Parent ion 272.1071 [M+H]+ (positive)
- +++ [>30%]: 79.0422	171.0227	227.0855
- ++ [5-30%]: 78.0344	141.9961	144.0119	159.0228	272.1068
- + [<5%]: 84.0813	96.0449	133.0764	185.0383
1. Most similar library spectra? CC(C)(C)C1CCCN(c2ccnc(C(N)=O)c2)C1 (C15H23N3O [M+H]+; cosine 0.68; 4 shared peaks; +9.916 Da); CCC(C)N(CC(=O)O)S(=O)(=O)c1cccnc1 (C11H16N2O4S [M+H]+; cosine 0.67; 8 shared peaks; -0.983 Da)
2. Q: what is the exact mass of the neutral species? 271.0991
3. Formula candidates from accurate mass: C6H12F3N7O2 (-2.3 ppm), C11H17N3O3S (+2.8 ppm), C11H17F4NS (-7.2 ppm), C13H15F2NO3 (-8.0 ppm); 27 CHNOPSFCl formulas within 10 ppm
4. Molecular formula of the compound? C11H17N3O3S
5. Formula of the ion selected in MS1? C11H18N3O3S+
6. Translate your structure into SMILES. CCC(C)C(NS(=O)(=O)c1cccnc1)C(N)=O
7. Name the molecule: 3-methyl-2-(pyridine-3-sulfonamido)pentanamide
8. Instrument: Bruker timsTOF Pro 2
9. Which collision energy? 20/40/60 eV combined
10. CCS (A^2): 163.0
